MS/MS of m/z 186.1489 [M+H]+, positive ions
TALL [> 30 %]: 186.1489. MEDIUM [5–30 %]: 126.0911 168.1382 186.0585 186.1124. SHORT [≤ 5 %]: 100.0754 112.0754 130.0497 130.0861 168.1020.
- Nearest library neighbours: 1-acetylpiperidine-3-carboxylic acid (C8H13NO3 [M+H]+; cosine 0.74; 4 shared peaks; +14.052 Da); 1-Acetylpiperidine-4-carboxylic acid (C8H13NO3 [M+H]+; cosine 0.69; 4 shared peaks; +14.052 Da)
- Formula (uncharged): C10H19NO2
- Loss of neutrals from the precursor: H2O (water) to 168.1382; C4H8 (butene) to 130.0861
- Compound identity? 1-isobutylpiperidine-4-carboxylic acid
- Structure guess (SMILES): C(C)(C)CN1CCC(C(=O)O)CC1
- MS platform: Orbitrap ID-X
- CE: NCE 20
